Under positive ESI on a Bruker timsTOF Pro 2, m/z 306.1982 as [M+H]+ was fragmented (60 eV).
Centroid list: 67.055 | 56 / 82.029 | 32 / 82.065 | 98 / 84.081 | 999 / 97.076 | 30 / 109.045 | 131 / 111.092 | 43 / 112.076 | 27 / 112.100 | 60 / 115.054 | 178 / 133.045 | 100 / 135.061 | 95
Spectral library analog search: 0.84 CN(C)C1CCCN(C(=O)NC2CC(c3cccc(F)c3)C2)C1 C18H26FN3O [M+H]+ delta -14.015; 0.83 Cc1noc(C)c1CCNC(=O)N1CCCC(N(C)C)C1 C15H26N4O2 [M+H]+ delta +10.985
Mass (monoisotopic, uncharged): 305.1903
Anyone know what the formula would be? C17H24FN3O
Key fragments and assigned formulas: 133.045 C9H6F+; 115.054 C9H7+; 109.045 C7H6F+; 84.081 C5H10N+; 82.065 C5H8N+
Which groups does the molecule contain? tertiary amine; urea; benzene ring; piperidine; aryl fluoride
SMILES: CN(C)C1CCCN(C(=O)NC2CC2c2ccc(F)cc2)C1
